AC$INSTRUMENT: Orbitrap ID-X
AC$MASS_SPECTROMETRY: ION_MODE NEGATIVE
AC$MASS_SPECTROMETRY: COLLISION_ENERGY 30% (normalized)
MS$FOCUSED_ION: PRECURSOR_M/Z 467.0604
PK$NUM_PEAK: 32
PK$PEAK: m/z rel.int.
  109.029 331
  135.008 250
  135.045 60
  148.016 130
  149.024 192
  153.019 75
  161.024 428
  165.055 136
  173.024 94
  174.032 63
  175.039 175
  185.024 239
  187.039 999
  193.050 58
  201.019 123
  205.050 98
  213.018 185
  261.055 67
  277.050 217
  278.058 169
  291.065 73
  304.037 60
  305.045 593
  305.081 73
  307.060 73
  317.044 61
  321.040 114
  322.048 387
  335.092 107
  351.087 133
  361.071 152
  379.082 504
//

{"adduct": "[M-H]-", "neutral_mass": "468.0693", "precursor_ion": "C23H15O11-", "fragments": "379.082 C21H15O7-, 361.071 C21H13O6-, 351.087 C20H15O6-, 213.018 C12H5O4-, 187.039 C11H7O3-, 185.024 C11H5O3-, 175.039 C10H7O3-, 161.024 C9H5O3-", "formula": "C23H16O11", "rdbe": "16", "class": "Benzopyrans / 1-benzopyrans", "groups": "carboxylic acid, alcohol, benzene ring", "smiles": "O=C(O)c1cc(=O)c2c(OCC(O)COc3cccc4oc(C(=O)O)cc(=O)c34)cccc2o1", "name": "cromolyn"}
